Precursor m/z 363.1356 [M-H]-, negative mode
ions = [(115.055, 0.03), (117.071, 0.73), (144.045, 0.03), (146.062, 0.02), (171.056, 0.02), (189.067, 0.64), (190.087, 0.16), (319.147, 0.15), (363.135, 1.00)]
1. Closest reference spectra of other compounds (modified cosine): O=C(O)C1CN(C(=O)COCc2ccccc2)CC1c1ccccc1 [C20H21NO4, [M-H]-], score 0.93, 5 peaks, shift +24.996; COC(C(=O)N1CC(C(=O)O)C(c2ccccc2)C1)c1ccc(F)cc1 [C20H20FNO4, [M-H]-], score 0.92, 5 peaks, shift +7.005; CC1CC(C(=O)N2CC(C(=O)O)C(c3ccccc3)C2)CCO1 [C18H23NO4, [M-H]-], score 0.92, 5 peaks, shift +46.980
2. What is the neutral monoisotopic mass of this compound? 364.1423
3. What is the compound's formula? C21H20N2O4
4. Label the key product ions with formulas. 319.147 C20H19N2O2-, 190.087 C11H12NO2-, 189.067 C10H9N2O2-, 117.071 C9H9-, 115.055 C9H7-
5. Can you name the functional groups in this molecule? carboxylic acid; amide; lactam; benzene ring; pyrrolidine
6. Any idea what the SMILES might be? O=C(O)C1CN(C(=O)CN2Cc3ccccc3C2=O)CC1c1ccccc1
7. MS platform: Bruker timsTOF Pro 2
8. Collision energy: 20/40/60 eV combined
9. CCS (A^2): 192.3
